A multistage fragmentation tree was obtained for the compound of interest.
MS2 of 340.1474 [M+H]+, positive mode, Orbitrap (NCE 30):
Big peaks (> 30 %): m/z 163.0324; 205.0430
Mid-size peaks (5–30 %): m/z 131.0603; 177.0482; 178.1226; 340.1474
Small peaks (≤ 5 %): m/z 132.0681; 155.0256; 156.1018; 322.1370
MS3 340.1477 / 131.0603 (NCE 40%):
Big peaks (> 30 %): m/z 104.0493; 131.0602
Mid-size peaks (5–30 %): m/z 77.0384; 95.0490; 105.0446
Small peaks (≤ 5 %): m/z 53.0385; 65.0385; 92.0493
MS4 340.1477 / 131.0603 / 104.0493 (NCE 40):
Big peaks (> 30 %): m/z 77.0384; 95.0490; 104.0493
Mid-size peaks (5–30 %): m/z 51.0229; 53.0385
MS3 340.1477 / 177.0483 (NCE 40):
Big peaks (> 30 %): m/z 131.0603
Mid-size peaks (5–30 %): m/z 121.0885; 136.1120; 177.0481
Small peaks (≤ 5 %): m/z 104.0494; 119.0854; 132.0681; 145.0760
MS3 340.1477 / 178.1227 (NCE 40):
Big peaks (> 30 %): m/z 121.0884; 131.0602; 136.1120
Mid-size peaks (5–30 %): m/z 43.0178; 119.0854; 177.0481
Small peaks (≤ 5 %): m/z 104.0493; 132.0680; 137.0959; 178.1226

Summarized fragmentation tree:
C19H22N3OS+, minus C11H15NOS gives C8H7N2+, minus CHN gives C7H6N+
C19H22N3OS+, minus C10H13NO gives C9H9N2S+
C19H22N3OS+, minus C8H6N2S gives C11H16NO+
1. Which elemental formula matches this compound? C19H21N3OS
2. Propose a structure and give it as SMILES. Cc1cc(C)c(NC(=O)CSCc2nc3ccccc3[nH]2)c(C)c1
